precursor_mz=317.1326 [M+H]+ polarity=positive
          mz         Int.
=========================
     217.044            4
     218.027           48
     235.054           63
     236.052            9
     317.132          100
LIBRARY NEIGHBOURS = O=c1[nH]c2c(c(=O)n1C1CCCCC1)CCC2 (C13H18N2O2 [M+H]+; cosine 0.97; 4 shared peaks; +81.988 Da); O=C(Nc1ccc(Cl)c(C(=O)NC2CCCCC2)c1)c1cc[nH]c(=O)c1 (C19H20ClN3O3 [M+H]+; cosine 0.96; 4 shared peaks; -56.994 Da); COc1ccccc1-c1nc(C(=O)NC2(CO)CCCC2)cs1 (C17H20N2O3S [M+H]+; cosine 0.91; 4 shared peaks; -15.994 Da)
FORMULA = C17H20N2O2S
FRAGMENTS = 235.054 C11H11N2O2S+, 218.027 C11H8NO2S+, 217.044 C11H9N2OS+
SMILES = COc1ccccc1-c1nc(C(=O)NC2CCCCC2)cs1
NAME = N-cyclohexyl-2-(2-methoxyphenyl)-1,3-thiazole-4-carboxamide
INSTRUMENT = Bruker timsTOF Pro 2
COLLISION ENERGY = 20 eV
CCS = 178.9
